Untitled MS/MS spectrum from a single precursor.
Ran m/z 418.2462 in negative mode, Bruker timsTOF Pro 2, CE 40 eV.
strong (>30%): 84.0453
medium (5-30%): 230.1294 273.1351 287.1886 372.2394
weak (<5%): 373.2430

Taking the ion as [M+HCOO]-, the neutral mass is 418.2462 - 44.9982 = 373.2480 Da.
Note: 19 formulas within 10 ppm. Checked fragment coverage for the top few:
C11H33FN9O2P +0.3 ppm, 94%
C20H31N5O2 +0.6 ppm, 99%
C15H29F2N9 -9.1 ppm, 94%
Going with C20H31N5O2 here - most fragments fit it, +0.6 ppm off, RDBE 8.
Annotated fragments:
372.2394 C20H30N5O2-, loss of formic acid from the adduct (CH2O2)
287.1886 C16H23N4O-, loss of C5H9NO3
273.1351 C14H17N4O2-, loss of C7H15NO2
230.1294 C13H16N3O-, loss of C8H16N2O3
84.0453 C4H6NO-, loss of C17H26N4O3
The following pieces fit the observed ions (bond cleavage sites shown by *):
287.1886 *CC1CN(C(=O)N(C)C2CCCC2)CC1c1cncn1C
273.1351 *C(=O)N1CC(CNC(=O)C2CC2)C(c2cncn2C)C1
230.1294 *CC(CNC(=O)C1CC1)C(C*)c1cncn1C
84.0453 *NC(=O)C1CC1
Taken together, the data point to CN(C(=O)N1CC(CNC(=O)C2CC2)C(c2cncn2C)C1)C1CCCC1 (C20H31N5O2).
